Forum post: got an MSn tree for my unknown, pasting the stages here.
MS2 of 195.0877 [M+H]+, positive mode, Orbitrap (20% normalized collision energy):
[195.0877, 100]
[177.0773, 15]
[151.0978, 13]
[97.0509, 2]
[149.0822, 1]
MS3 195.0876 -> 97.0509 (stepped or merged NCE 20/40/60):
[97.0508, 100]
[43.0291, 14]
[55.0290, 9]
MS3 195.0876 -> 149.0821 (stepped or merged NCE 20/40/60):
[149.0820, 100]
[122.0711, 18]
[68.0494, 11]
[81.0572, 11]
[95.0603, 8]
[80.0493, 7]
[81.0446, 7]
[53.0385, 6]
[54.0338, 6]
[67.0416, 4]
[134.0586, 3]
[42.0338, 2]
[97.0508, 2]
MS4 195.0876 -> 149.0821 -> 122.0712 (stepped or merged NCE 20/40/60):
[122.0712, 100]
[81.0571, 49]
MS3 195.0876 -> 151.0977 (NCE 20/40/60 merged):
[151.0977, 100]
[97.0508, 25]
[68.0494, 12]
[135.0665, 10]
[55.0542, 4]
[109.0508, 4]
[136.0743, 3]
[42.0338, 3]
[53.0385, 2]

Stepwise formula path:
C8H11N4O2+ -(C5H6O2)-> C3H5N4+
C8H11N4O2+ -(CH2O2)-> C7H9N4+ -(CHN)-> C6H8N3+
C8H11N4O2+ -(CO2)-> C7H11N4+
{"formula": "C8H10N4O2", "smiles": "n12ncnc1N(C)C(C)=C(C(=O)O)C2"}
